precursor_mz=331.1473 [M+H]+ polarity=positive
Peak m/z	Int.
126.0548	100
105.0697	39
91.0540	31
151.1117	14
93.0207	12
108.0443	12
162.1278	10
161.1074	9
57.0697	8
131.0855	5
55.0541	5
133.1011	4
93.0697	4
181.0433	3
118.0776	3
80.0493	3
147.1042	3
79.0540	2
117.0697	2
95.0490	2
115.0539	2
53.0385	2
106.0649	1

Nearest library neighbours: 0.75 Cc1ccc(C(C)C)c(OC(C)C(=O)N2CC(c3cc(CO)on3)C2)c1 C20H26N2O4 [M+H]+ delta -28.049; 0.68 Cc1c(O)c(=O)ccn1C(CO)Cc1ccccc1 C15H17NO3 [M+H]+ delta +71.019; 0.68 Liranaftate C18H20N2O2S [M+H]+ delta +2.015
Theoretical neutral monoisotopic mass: 330.1402
From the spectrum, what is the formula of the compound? C18H22N2O2S
Which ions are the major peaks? 151.1117 C10H15O+; 105.0697 C8H9+; 93.0207 C5H3NO+
The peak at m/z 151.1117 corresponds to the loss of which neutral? C8H8N2OS
Compound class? Benzenoids > Benzene and substituted derivatives > Phenylpropanes
Library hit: Pyributicarb
Compound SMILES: COc1cccc(N(C)C(=S)Oc2cccc(C(C)(C)C)c2)n1
MS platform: Orbitrap ID-X
CE: NCE 60%
